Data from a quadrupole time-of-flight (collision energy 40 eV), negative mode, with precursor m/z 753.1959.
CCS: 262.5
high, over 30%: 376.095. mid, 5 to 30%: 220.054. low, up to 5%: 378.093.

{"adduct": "[2M-H]-", "formula": "C19H20ClNO5", "rdbe": "10", "smiles": "Cc1oc(CNC(=O)C2(c3ccccc3Cl)CCOCC2)cc1C(=O)O"}
